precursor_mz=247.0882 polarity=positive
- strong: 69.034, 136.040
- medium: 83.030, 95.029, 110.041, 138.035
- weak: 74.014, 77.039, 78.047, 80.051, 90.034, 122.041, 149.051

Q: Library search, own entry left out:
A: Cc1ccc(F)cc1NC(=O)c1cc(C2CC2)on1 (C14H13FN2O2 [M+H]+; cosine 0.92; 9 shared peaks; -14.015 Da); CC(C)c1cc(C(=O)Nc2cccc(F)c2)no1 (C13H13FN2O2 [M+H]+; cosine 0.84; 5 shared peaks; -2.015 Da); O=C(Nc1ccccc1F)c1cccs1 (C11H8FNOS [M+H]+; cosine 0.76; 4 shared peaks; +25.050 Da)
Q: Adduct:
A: [M+H]+
Q: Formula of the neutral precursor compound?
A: C13H11FN2O2
Q: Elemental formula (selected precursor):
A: C13H12FN2O2+
Q: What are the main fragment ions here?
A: 138.035 C7H5FNO+, 136.040 C7H6NO2+, 110.041 C6H5FN+, 95.029 C6H4F+
Q: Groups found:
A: amide, benzene ring, aryl fluoride
Q: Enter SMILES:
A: c1c(C(=O)Nc2cccc(F)c2)noc1C1CC1
Q: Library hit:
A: 5-cyclopropyl-N-(3-fluorophenyl)-1,2-oxazole-3-carboxamide
Q: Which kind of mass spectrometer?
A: Bruker timsTOF Pro 2
Q: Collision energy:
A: 40 eV
Q: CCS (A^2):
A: 154.8
